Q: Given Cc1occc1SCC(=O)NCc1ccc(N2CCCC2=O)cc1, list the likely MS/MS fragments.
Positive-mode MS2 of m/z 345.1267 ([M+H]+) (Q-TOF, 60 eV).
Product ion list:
peak_mz: 174.0914,162.0925,144.0826,131.0847,119.0738,118.0661,106.0652,91.0553
INTENSITY: 86,9,10,30,20,25,100,17
annotation: C11H12NO+,C10H12NO+,-,C10H11+,C8H9N+,C8H8N+,C7H8N+,C7H7+
